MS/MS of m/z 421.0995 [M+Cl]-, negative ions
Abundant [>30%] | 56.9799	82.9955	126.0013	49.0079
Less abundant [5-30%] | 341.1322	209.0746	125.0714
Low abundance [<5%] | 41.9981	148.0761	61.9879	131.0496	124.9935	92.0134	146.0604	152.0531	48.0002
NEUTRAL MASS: 386.1300
CANDIDATE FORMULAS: C20H22N2O4S (+0.2 ppm), C20H19F5O2 (-1.1 ppm), C17H23FN2O5S (-2.8 ppm), C13H16F6N6O (+2.9 ppm), C12H22Cl2F2N8 (-3.0 ppm); 72 CHNOPSFCl formulas within 5 ppm
FORMULA: C20H22N2O4S
PRECURSOR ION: C20H22ClN2O4S-
FRAGMENTS: 341.1322 C19H21N2O2S-; 148.0761 C9H10NO-; 126.0013 C5H4NOS-; 125.0714 C6H9N2O-; 82.9955 C4H3S-; 41.9981 CNO-
SMILES: O=C(O)c1ccc(C(=O)NC2CCN(C(=O)CCc3ccccc3)CC2)s1
INSTRUMENT: Orbitrap ID-X
COLLISION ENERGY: NCE 60
